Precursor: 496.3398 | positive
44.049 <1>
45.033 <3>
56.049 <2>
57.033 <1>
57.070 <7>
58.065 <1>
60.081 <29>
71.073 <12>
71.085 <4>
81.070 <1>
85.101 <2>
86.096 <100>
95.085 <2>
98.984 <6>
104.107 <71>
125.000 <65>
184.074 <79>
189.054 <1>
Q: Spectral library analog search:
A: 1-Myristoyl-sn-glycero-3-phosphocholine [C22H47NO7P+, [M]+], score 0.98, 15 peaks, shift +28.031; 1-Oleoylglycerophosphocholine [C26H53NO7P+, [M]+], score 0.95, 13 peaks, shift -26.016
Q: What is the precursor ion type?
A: [M]+
Q: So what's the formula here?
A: C24H51NO7P+
Q: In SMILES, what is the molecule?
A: CCCCCCCCCCCCCCCC(=O)OCC(O)COP(=O)(O)OCC[N+](C)(C)C
Q: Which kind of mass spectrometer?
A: Orbitrap ID-X
Q: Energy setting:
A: NCE 60
